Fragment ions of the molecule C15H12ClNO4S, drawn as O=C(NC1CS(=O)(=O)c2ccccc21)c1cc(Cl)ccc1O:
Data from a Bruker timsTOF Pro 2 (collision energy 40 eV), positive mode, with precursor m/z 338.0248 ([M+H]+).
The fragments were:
```text
98.9997 / 10%
103.0544 / 6%
126.9949 / 14%
154.9898 / 100%
167.0163 / 5%
```
Collision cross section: 173.9
